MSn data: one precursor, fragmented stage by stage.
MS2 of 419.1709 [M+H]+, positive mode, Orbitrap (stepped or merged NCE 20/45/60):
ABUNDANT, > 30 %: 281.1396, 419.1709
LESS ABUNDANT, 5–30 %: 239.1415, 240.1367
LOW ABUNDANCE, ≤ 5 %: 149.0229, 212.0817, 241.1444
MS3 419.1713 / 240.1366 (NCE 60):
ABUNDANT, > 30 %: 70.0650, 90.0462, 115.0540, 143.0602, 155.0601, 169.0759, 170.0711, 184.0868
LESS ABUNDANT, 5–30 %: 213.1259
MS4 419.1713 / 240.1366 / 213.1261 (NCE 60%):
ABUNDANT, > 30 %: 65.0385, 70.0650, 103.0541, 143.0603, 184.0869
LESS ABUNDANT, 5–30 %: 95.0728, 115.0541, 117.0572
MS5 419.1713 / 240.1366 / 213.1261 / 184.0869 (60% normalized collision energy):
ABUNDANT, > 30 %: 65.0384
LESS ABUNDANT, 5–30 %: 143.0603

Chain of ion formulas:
C23H23N4O4+, minus C9H7O4 gives C14H16N4+, minus CHN gives C13H15N3+, minus C2H5 gives C11H10N3+
- Molecular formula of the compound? C23H22N4O4
- Molecular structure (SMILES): O=C(COc1ccc2c(c1)OCO2)Nc1ccc(-c2ccc(N3CCCC3)nn2)cc1
